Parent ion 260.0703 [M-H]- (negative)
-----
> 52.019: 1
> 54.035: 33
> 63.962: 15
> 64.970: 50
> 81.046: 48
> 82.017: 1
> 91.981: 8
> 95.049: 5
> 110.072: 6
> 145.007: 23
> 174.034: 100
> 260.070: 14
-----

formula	C9H15N3O4S
smiles	CN(C(C)(C)C(=O)O)S(=O)(=O)c1ccnn1C
instrument	Orbitrap ID-X, MSn scans merged into one pseudo-MS2
collision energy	merged NCE 15/20/40/60
